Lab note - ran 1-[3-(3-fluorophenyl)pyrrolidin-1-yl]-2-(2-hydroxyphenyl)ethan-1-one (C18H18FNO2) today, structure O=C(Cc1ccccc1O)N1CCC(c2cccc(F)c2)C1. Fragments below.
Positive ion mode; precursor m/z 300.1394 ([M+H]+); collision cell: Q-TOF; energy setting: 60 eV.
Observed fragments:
77.040 100
79.056 52
83.031 3
91.055 3
107.050 53
109.046 27 C7H6F+
128.063 2
133.046 3 C9H6F+
134.054 4 C9H7F+
149.077 3 C10H10F+
